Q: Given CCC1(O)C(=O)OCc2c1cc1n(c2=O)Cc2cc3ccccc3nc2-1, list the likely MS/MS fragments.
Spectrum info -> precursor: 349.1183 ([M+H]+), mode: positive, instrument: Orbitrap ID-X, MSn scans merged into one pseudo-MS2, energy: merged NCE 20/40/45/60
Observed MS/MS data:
# intense, 30-100%
349.1175 249.1020 219.0916 305.1283 248.0941 220.0994 218.0838 221.1073
# moderate, 5-30%
205.0759 168.0681 204.0807 206.0963 206.0837 247.0863 57.0334 277.1335 246.0786 191.0728 181.0759 231.0915
